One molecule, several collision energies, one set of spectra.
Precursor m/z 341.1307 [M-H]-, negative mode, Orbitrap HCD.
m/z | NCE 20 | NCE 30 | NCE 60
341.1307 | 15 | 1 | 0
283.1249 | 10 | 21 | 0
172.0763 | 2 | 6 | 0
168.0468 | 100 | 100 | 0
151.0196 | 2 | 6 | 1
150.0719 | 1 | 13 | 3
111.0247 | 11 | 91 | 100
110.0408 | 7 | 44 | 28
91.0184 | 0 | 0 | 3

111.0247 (C6H4FO-) becomes the base peak at high energy, while 168.0468 (C8H7FNO2-) holds that role at low energy.
What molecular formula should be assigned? C19H19FN2O3. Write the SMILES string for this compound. O=C(COc1ccc(F)cc1)NC1CCC(=O)NC1c1ccccc1.
